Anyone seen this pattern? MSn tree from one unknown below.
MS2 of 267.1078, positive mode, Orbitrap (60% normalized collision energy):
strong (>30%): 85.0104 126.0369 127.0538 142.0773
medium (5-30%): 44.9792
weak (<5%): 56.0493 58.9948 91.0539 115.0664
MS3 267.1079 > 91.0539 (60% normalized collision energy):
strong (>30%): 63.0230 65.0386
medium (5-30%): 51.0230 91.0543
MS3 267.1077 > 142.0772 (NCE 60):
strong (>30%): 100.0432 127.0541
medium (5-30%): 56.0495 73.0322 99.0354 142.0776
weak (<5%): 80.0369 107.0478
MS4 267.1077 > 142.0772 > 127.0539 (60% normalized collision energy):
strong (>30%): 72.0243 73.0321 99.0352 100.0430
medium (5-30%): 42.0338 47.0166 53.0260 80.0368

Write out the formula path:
C12H16FN4S+ -(C6H7NS)-> C6H9FN3+ -(CH3)-> C5H6FN3+
1. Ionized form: [M+H]+
2. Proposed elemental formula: C12H15FN4S
3. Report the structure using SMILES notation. CCc1ncnc(NCc2sc(C)nc2C)c1F
